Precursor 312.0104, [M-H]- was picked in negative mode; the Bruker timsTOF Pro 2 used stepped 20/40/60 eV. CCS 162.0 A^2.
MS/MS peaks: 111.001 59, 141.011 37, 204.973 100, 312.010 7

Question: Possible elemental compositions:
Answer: C13H12ClNO4S (+0.4 ppm), C11H5F6NO3 (+1.0 ppm), C13H10Cl2FN3O (-2.6 ppm); 72 CHNOPSFCl formulas within 10 ppm
Question: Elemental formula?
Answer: C13H12ClNO4S
Question: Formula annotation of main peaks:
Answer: 204.973 C7H6ClO3S-, 141.011 C7H6ClO-, 111.001 C6H4Cl-
Question: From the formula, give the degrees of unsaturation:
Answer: 8
Question: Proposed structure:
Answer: COc1ccc(Cl)cc1S(=O)(=O)Nc1ccccc1O
